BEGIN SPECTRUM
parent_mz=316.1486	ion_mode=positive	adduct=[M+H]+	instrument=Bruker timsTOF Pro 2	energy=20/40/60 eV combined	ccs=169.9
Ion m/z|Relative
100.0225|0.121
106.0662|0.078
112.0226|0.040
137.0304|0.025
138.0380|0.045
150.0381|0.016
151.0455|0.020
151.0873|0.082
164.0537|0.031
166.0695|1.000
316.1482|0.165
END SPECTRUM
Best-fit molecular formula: C17H21N3OS
What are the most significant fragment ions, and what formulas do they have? 166.0695 C9H12NS+, 151.0873 C8H11N2O+, 138.0380 C7H8NS+, 106.0662 C7H8N+, 100.0225 C4H6NS+
In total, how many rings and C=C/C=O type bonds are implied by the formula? 9
Which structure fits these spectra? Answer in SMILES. Cc1csc(C2(NC(=O)CCc3ccncc3)CCCC2)n1
